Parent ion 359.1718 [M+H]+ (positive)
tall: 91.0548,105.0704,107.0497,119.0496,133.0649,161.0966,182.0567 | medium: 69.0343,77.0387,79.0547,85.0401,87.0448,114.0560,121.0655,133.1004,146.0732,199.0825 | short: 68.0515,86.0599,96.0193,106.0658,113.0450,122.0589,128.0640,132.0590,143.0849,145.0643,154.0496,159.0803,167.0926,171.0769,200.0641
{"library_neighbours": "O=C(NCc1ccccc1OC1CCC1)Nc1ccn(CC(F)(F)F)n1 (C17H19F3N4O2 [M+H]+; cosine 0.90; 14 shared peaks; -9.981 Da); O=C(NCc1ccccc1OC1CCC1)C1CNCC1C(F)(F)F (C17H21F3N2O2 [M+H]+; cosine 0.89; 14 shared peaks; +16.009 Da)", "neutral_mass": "358.1641", "formula": "C18H22N4O4", "smiles": "O=C(NCc1ccccc1OCC1CC1)c1cn(C2COCC2O)nn1", "instrument": "Bruker timsTOF Pro 2", "collision_energy": "40 eV", "ccs": "269.7"}
